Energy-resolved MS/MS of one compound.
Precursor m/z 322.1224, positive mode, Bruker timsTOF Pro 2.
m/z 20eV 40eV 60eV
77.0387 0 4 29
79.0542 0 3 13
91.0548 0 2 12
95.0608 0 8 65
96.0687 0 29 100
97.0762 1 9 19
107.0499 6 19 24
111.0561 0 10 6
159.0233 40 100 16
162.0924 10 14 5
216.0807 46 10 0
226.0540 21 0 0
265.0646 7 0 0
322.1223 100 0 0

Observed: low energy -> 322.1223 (C15H20N3O3S+) base peak; high energy -> 96.0687 (C5H8N2+) base peak.
Q: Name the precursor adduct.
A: [M+H]+
Q: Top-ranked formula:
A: C15H19N3O3S
Q: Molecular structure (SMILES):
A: Cc1c(S(=O)(=O)N2Cc3ccccc3OC(C)C2)cnn1C
